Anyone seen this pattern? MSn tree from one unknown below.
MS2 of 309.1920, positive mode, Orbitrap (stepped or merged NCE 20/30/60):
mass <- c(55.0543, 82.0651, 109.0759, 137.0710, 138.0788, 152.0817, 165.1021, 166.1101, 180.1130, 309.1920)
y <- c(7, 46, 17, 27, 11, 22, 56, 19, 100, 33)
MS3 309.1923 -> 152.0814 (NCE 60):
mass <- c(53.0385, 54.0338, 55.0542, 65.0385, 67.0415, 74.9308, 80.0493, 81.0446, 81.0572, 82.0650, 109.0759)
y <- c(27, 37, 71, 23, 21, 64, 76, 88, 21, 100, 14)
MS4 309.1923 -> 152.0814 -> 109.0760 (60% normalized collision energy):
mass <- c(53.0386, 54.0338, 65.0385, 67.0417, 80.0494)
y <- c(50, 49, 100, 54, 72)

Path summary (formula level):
C15H25N4O3+ -(C8H15NO2)-> C7H10N3O+ -(CHNO)-> C6H9N2+
Adduct	[M+H]+
Formula	C15H24N4O3
Smiles	CCNC(=O)N1CCCCC1c1nnc(C2CCOCC2)o1
